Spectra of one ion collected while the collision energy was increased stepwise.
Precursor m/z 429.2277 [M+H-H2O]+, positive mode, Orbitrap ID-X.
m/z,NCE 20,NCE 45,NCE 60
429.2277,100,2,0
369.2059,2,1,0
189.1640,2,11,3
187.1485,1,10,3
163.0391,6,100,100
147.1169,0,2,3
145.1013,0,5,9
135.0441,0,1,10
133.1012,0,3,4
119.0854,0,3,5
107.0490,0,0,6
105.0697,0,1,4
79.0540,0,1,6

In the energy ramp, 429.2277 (C25H33O6+) starts as the base peak and 163.0391 (C9H7O3+) ends as it.
FRAGMENTS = 189.1640 C14H21+, 163.0391 C9H7O3+, 135.0441 C8H7O2+
FORMULA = C25H34O7
SMILES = C(=O)c1c(CO)cc(O)c2c1OC1(C2)C(C)CCC2C(C)(C)C(OC(C)=O)C(O)CC21C
